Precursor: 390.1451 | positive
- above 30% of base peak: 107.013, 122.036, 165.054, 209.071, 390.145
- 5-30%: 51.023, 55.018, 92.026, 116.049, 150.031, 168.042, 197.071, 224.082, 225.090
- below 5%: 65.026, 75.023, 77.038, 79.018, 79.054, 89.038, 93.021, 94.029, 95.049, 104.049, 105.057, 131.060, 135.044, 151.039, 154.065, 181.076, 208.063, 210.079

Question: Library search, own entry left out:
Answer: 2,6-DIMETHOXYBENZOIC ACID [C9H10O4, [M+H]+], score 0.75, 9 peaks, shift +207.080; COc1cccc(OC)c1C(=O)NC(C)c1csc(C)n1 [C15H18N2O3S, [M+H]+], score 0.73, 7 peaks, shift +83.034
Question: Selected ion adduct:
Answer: [M+H]+
Question: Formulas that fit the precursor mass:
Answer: C22H19N3O4 (+0.7 ppm), C15H29Cl2NO6 (+1.6 ppm), C9H21ClF5N7O2 (+3.3 ppm); 58 CHNOPSFCl formulas within 5 ppm
Question: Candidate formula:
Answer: C22H19N3O4
Question: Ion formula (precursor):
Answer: C22H20N3O4+
Question: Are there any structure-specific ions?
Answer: 77.038 = phenyl
Question: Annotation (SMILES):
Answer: COc1cccc(OC)c1C(=O)NCc1ccc(-c2nc3ncccc3o2)cc1
Question: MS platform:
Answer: Orbitrap ID-X, MSn scans merged into one pseudo-MS2
Question: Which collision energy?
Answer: NCE 20/40/45/60 merged
